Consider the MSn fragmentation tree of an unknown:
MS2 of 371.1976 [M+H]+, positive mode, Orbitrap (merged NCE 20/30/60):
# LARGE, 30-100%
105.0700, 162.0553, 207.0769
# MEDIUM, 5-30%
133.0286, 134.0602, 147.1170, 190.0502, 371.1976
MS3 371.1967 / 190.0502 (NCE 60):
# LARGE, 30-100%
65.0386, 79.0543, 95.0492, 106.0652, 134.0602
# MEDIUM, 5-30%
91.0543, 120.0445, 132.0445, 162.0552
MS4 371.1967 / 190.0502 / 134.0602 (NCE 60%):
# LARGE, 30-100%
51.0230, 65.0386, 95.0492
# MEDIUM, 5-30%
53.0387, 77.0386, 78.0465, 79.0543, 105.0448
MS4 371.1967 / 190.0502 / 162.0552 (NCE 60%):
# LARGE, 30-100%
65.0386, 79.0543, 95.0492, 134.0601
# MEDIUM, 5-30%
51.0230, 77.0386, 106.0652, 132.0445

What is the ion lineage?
C21H27N2O4+, minus C11H19NO gives C10H8NO3+, minus C2O2 gives C8H8NO+
C21H27N2O4+, minus C11H19NO gives C10H8NO3+, minus CO gives C9H8NO2+
formula	C21H26N2O4
class	Benzoxazinones
smiles	Cc1ccccc1CC(C)(C)NCC(O)c1ccc(O)c2c1OCC(=O)N2
